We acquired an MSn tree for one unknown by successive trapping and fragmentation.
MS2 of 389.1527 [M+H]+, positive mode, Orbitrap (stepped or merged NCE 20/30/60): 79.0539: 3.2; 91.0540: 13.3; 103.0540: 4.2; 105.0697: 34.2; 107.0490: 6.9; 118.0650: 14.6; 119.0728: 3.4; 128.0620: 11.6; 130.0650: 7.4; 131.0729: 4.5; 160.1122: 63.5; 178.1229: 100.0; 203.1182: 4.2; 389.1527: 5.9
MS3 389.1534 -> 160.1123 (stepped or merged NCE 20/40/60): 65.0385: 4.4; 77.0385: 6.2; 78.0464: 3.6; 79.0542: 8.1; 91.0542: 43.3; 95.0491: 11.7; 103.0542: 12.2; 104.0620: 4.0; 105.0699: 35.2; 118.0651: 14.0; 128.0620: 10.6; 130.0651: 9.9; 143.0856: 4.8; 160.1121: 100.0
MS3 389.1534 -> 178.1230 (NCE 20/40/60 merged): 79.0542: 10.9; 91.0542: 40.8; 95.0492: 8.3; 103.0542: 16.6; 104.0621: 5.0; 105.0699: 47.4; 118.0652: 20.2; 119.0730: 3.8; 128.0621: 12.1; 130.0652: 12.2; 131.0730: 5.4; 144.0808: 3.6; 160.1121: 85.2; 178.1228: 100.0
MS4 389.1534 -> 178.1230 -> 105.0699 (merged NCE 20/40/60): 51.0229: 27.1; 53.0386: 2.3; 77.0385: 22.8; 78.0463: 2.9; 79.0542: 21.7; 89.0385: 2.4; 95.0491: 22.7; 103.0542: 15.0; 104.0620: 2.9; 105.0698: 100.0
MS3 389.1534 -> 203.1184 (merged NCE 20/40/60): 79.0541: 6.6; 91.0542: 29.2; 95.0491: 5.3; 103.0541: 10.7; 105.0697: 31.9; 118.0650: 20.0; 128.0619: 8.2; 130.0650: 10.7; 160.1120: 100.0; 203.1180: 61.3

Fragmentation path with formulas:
C20H25N2O4S+ -(C9H11NO4S)-> C11H14N+
C20H25N2O4S+ -(C9H9NO3S)-> C11H16NO+ -(C3H7NO)-> C8H9+
C20H25N2O4S+ -(C8H10O3S)-> C12H15N2O+
formula	C20H24N2O4S
smiles	CC1CN(C(=O)NCc2ccc(S(C)(=O)=O)cc2)CC(c2ccccc2)O1
